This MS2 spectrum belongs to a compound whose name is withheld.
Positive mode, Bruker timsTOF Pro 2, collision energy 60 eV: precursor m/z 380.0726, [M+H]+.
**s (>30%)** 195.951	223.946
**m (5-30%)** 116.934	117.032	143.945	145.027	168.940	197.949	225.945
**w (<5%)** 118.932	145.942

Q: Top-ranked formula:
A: C15H18BrN5O2
Q: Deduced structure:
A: CNC(=O)CC1CCN(C(=O)c2cnn3cc(Br)cnc23)CC1
